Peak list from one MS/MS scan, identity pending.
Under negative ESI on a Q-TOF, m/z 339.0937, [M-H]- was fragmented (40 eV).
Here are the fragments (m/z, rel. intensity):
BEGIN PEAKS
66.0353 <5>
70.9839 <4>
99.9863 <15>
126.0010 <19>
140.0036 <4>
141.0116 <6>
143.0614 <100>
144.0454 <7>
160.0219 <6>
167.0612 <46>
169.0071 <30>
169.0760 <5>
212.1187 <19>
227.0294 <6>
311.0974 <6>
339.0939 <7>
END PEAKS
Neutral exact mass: 340.0994
Suggest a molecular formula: C17H16N4O2S
Unsaturation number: 12
Best-matching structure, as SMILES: O=C(c1csc(=O)[nH]1)N1CCN(c2ccc3ccccc3n2)CC1
